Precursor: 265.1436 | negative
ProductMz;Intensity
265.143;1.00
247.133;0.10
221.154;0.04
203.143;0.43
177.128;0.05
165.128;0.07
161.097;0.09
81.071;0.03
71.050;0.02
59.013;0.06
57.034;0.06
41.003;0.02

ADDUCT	[M-H]-
FORMULA	C15H22O4
DIAGNOSTIC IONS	59.013 = acetate or sugar cross-ring ion
SMILES	C=C(C(=O)O)C1CCC2(C)CCC(O)C2(C(C)=O)C1
NAME	Cyperanic acid
MAIN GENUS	Dittrichia
INSTRUMENT	Orbitrap ID-X, MSn scans merged into one pseudo-MS2
COLLISION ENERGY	NCE 20/40/45/60 merged
